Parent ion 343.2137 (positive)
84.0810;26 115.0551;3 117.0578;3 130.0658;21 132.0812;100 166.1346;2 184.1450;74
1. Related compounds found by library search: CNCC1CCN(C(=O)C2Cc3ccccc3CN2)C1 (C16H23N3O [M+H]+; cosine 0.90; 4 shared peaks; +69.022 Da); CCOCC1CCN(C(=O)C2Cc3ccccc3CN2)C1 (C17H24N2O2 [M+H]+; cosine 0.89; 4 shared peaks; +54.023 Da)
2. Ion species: [M+H]+
3. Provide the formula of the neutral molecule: C19H26N4O2
4. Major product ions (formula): 184.1450 C9H18N3O+, 132.0812 C9H10N+, 130.0658 C9H8N+, 84.0810 C5H10N+
5. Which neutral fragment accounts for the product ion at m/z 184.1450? C10H9NO
6. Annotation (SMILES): O=C(C1Cc2ccccc2CN1)N1CCCC(N2CCNCC2=O)C1
7. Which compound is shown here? 1-[1-(1,2,3,4-tetrahydroisoquinoline-3-carbonyl)piperidin-3-yl]piperazin-2-one
8. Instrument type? Bruker timsTOF Pro 2
9. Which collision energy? 40 eV
10. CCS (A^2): 181.7
